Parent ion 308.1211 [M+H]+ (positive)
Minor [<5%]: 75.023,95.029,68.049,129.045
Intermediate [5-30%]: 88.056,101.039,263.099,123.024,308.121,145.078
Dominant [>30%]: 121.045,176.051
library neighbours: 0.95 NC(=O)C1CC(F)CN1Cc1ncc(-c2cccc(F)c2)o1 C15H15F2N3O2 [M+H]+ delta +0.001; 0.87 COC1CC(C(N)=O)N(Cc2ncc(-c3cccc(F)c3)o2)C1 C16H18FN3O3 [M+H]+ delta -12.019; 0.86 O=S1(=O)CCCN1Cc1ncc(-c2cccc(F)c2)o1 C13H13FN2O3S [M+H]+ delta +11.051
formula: C15H15F2N3O2
smiles: o1c(-c2ccccc2F)cnc1CN1CC(F)CC1C(N)=O
instrument: Bruker timsTOF Pro 2
collision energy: 20/40/60 eV combined
ccs: 168.2
